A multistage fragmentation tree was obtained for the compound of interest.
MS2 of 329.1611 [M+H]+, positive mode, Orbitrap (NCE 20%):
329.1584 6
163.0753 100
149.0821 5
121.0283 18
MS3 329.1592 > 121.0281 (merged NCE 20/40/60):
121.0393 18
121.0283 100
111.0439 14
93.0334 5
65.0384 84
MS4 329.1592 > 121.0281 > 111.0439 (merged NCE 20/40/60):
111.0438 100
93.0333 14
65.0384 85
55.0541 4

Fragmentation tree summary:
C17H21N4O3+ -(C10H16N4O)-> C7H5O2+
{"formula": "C17H20N4O3", "smiles": "CC(C)Oc1ccc(C(=O)NCCNC(=O)c2cnccn2)cc1"}
